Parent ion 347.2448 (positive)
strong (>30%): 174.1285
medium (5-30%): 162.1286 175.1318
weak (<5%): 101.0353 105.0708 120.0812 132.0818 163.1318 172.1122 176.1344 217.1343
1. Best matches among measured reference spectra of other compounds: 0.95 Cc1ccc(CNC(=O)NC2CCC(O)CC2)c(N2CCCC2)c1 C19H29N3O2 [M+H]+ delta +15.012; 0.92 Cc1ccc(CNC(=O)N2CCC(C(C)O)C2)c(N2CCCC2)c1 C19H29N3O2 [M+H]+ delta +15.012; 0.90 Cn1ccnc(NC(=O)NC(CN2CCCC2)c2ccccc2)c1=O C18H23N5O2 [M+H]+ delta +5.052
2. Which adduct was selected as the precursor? [M+H]+
3. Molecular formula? C19H30N4O2
4. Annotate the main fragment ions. 217.1343 C13H17N2O+; 174.1285 C12H16N+; 162.1286 C11H16N+; 101.0353 C3H5N2O2+
5. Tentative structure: Cc1ccc(CNC(=O)NCC(=O)NC(C)(C)C)c(N2CCCC2)c1
6. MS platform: Bruker timsTOF Pro 2
7. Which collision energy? 40 eV
8. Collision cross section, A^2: 191.4
